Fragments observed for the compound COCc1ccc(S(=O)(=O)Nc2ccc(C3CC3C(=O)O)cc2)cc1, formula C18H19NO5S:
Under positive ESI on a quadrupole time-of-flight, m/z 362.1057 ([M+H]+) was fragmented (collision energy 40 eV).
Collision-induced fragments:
tall [30-100%]: 132.0808 177.0790. medium [5-30%]: 120.0805 130.0665 159.0679 176.0669 184.0877.
